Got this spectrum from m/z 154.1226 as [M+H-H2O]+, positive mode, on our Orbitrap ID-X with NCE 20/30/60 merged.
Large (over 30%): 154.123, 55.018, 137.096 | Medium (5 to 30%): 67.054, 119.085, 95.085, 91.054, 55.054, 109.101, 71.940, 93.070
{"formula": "C9H17NO2", "class": "Amino acids, peptides, and analogues", "groups": "carboxylic acid, primary amine", "smiles": "NCC1(CC(=O)O)CCCCC1", "name": "gabapentin"}
